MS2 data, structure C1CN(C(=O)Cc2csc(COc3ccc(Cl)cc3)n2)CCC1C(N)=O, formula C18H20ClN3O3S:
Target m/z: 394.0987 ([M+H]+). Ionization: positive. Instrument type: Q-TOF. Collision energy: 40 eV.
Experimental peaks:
Tall | 112.0761 [C6H10NO+]	129.1025 [C6H13N2O+]	139.0088	267.1040
Medium | 82.0653 [C5H8N+]	84.0810 [C5H10N+]	111.0139 [C5H5NS+]	127.0869 [C6H11N2O+]	138.0009 [C6H4NOS+]	222.0823	238.0091 [C11H9ClNOS+]	250.0772
Collision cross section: 189.5
